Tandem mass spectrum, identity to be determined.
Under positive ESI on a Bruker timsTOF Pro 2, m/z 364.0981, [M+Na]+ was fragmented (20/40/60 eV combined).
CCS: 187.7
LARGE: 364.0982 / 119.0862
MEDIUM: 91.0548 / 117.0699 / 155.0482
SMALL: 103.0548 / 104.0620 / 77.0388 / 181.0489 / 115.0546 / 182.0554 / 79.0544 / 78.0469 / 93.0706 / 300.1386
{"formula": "C19H19NO3S", "smiles": "Cc1ccc(C)c(CS(=O)(=O)Cc2cc(-c3ccccc3)on2)c1"}
